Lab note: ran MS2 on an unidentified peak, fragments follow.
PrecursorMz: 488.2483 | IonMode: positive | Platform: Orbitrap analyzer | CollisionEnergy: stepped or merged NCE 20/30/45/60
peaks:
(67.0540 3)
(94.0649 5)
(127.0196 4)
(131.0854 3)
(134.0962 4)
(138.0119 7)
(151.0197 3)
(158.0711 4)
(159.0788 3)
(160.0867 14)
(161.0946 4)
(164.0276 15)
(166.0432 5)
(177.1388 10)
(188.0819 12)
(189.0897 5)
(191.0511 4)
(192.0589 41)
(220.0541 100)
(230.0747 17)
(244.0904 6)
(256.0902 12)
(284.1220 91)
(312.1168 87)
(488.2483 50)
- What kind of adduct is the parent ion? [M+H]+
- Interpret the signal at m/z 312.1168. C17H18N3OS+
- Based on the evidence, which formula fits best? C28H33N5OS
- What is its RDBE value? 15
- What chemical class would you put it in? Organoheterocyclic compounds > Diazinanes > Piperazines
- Notes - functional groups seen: amide; aniline nitrogen; benzene ring; piperidine; piperazine
- Identify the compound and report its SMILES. Cc1ccc(Sc2nccnc2N2CCCC(C(=O)N3CCN(c4cccc(C)c4)CC3)C2)cc1
- Name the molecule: 2-{3-[4-(3-METHYLPHENYL)PIPERAZINE-1-CARBONYL]PIPERIDIN-1-YL}-3-[(4-METHYLPHENYL)SULFANYL]PYRAZINE
